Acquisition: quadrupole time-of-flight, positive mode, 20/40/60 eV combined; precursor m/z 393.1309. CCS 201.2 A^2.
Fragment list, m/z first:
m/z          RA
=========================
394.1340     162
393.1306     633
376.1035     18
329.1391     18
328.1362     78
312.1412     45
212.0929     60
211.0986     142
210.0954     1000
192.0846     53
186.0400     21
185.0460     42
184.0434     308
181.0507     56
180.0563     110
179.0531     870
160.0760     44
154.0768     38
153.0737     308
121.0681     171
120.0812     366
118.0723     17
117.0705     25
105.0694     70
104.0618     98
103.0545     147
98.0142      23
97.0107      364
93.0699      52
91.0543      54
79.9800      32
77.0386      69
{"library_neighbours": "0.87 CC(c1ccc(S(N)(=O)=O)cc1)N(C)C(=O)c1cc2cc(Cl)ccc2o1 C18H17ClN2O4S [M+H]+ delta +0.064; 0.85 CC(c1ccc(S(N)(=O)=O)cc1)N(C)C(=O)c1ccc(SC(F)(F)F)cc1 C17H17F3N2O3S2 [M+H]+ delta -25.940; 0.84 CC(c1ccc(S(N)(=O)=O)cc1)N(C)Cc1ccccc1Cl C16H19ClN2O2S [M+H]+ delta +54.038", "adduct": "[M+H]+", "neutral_mass": "392.1228", "candidate_formulas": "C19H24N2O3S2 (+2.0 ppm), C10H23Cl2FN8O3 (-4.6 ppm), C11H18ClF5N8 (-6.9 ppm); 160 CHNOPSFCl formulas within 10 ppm", "formula": "C19H24N2O3S2", "smiles": "C1CCCCc2sc(C(=O)N(C)C(C)c3ccc(S(N)(=O)=O)cc3)cc21", "name": "N-methyl-N-[1-(4-sulfamoylphenyl)ethyl]-4H,5H,6H,7H,8H-cyclohepta[b]thiophene-2-carboxamide"}
